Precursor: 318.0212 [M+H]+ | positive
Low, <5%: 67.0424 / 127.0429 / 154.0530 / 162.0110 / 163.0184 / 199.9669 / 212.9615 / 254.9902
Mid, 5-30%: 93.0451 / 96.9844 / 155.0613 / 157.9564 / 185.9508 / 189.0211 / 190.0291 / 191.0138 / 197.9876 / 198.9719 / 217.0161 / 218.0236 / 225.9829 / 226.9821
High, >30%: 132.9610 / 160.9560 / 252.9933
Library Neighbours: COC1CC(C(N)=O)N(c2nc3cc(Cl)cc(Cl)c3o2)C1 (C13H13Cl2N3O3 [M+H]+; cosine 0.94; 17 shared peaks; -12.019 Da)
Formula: C12H10Cl2FN3O2
Groups: amide, benzene ring, pyrrolidine, aryl chloride
Smiles: NC(=O)C1CC(F)CN1c1nc2cc(Cl)cc(Cl)c2o1
Instrument: Bruker timsTOF Pro 2
Collision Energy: 60 eV
Ccs: 167.4
